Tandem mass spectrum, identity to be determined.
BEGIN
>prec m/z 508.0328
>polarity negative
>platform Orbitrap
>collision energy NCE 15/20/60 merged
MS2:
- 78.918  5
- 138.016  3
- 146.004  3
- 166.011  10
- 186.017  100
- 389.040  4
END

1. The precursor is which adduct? [M+Cl]-
2. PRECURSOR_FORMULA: C20H13ClF6N3O2S-
3. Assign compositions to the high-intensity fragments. 186.017 C8H3F3NO-; 166.011 C8H2F2NO-; 146.004 C8HFNO-; 138.016 C7H2F2N-
4. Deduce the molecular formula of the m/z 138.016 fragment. C7H2F2N-
5. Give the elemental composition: C20H13F6N3O2S
6. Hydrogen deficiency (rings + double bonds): 13
7. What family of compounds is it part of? Benzenoids > Benzene and substituted derivatives > Benzoic acids and derivatives
8. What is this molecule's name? Monepantel
9. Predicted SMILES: CC(C#N)(COc1cc(C#N)ccc1C(F)(F)F)NC(=O)c1ccc(SC(F)(F)F)cc1
